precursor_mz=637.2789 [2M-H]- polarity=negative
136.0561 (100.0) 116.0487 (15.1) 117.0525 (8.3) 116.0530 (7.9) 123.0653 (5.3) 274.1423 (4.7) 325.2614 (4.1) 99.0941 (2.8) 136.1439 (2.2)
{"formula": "C15H18FN5O2", "fragments": "136.0561 C8H7FN-, 116.0487 C8H6N-", "smiles": "Cn1cnnc1N1CCN(C(C(=O)O)c2ccccc2F)CC1", "instrument": "Bruker timsTOF Pro 2", "collision_energy": "60 eV", "ccs": "262.3"}
